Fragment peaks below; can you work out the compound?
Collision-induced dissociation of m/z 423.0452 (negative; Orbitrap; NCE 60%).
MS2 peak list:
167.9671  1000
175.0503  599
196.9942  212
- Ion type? [M+Cl]-
- Calc. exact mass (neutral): 388.0761
- Deduce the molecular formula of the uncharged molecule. C18H17ClN4O2S
- Equivalents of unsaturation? 12
- Best-matching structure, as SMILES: CC(=O)Nc1ccc(NC(=O)CN(C)c2nc3c(Cl)cccc3s2)cc1
